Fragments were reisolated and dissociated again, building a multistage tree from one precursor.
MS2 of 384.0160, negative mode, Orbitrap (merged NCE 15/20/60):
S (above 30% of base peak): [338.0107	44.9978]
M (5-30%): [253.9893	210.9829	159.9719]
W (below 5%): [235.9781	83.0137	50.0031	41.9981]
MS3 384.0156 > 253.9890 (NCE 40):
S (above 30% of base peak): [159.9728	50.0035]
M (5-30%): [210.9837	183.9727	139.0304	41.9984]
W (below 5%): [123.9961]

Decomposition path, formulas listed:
C15H12Cl2N3O5- -(C5H6O4)-> C10H6Cl2N3O-
Adduct	[M+HCOO]-
Formula	C14H11Cl2N3O3
Smiles	O=C1CC(NC(=O)c2cn(-c3ccc(Cl)c(Cl)c3)cn2)CO1
